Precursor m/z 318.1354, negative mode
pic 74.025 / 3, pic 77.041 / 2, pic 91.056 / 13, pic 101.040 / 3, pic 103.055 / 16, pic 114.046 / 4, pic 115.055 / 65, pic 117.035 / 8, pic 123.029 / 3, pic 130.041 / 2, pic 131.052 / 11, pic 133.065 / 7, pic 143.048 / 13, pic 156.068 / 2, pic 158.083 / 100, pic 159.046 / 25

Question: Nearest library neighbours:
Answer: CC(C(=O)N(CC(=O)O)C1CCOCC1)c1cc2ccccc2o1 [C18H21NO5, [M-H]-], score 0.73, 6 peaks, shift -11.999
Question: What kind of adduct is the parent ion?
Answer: [M-H]-
Question: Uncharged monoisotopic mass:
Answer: 319.1420
Question: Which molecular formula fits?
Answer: C17H21NO5
Question: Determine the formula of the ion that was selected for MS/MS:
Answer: C17H20NO5-
Question: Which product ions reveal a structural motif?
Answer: 74.025 = glycinate
Question: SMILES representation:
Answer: O=C(O)CN(C(=O)CC1OCc2ccccc21)C1CCOCC1
Question: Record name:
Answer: 2-[2-(1,3-dihydro-2-benzofuran-1-yl)-N-(oxan-4-yl)acetamido]acetic acid
Question: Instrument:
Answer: Bruker timsTOF Pro 2
Question: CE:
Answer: 60 eV
Question: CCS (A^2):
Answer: 180.3
